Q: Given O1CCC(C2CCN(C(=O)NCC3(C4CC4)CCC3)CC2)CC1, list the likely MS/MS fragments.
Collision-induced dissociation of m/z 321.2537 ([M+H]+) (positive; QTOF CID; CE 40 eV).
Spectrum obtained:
81.0703 35% = C6H9+
93.0703 44% = C7H9+
107.0862 39% = C8H11+
109.1016 59% = C8H13+
124.1125 35% = C8H14N+
166.1230 43% = C10H16NO+
170.1544 43% = C10H20NO+
196.1338 100% = C11H18NO2+
Collision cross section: 186.2
